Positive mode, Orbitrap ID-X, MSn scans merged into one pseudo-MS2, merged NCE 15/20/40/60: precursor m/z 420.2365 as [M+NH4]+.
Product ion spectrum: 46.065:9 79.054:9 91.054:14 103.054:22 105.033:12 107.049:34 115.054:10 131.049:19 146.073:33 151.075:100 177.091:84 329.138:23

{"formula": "C23H30O6", "smiles": "COc1ccc(CCC(O)c2cccc(OCC(=O)OC(C)(C)C)c2)cc1OC"}
